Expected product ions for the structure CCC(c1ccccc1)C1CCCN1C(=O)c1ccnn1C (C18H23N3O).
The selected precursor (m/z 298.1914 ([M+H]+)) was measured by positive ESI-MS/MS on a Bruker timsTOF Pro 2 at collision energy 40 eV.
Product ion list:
over 30% | 70.065 [C4H8N+]	91.055 [C7H7+]	109.040 [C5H5N2O+]
5 to 30% | 82.053 [C4H6N2+]	105.071 [C8H9+]	117.071 [C9H9+]	131.086 [C10H11+]	216.139 [C14H18NO+]
